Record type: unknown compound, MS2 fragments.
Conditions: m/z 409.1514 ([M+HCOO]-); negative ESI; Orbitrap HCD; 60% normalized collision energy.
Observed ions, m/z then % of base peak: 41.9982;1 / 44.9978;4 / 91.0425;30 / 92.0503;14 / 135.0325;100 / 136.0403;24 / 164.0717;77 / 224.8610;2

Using [M+HCOO]-, the arithmetic 409.1514 - 44.9982 gives 364.1532 Da for M.
40 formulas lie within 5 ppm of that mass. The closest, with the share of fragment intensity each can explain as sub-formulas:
C10H18F2N10O3 +0.2 ppm, 99%
C18H22F2N4S -0.3 ppm, 99%
C20H20N4O3 -0.9 ppm, 99%
Equal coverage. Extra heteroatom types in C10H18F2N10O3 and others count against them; C20H20N4O3 stands (-0.9 ppm, RDBE 13).
Consistent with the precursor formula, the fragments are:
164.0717 C9H10NO2-, loss of C12H11N3O3
136.0403 C7H6NO2-, loss of C14H15N3O3
135.0325 C7H5NO2-, loss of C14H16N3O3
92.0503 C6H6N-, loss of C15H15N3O5
91.0425 C6H5N-, loss of C15H16N3O5
44.9978 CHO2-, loss of C20H20N4O3
Pieces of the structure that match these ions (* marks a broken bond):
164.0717 *Nc1ccc(C(=O)OCC)cc1
136.0403 *Nc1ccc(C(=O)O*)cc1
135.0325 *Nc1ccc(C(=O)O*)cc1
92.0503 *Nc1ccc(*)cc1
Note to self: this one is CCOC(=O)c1ccc(NC(=O)NCc2ccc(-n3cccn3)cc2)cc1, C20H20N4O3.
